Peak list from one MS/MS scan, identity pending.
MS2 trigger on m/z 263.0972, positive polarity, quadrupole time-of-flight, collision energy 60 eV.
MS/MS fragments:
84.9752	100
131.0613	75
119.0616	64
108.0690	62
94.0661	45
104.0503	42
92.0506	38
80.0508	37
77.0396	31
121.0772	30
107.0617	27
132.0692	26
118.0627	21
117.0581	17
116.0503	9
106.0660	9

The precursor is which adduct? [M+H]+. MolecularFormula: C12H14N4OS. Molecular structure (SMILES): CCCNc1ccccc1NC(=O)c1csnn1.
